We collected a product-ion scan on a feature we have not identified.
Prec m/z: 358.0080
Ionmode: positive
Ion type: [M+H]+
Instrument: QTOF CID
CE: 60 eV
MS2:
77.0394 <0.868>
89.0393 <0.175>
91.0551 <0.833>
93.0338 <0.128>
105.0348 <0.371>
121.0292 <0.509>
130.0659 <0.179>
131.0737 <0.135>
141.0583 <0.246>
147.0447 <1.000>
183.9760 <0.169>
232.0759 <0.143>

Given [M+H]+, one obtains M = 358.0080 - 1.0073 = 357.0007 Da.
Elemental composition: C17H12BrNO3, +1.9 ppm, RDBE 12.
Candidate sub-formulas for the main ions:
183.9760 C7H7BrN+, loss of C10H6O3
147.0447 C9H7O2+, loss of C8H6BrNO
91.0551 C7H7+, loss of C10H6BrNO3
89.0393 C7H5+, loss of C10H8BrNO3
77.0394 C6H5+, loss of C11H8BrNO3; phenyl
Bond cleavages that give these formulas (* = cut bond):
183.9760 *Nc1ccc(Br)cc1C
147.0447 *c1cc(=O)c2ccccc2o1
91.0551 *c1ccc(*)c(C)c1
89.0393 *c1ccc(*)c(C)c1
Identity: N-(4-bromo-2-methylphenyl)-4-oxo-4H-chromene-2-carboxamide, C17H12BrNO3, structure c1(C(=O)Nc2ccc(Br)cc2C)cc(=O)c2ccccc2o1.
